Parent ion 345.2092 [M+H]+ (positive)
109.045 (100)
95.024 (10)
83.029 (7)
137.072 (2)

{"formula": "C19H25FN4O", "fragments": "109.045 C7H6F+; 95.024 C4H3N2O+", "diagnostic_ions": "109.045 = fluorobenzyl", "smiles": "CC(C)n1ccc(C(=O)NC2CCN(Cc3ccccc3F)CC2)n1", "name": "N-{1-[(2-fluorophenyl)methyl]piperidin-4-yl}-1-(propan-2-yl)-1H-pyrazole-3-carboxamide", "instrument": "Bruker timsTOF Pro 2", "collision_energy": "60 eV", "ccs": "186.5"}
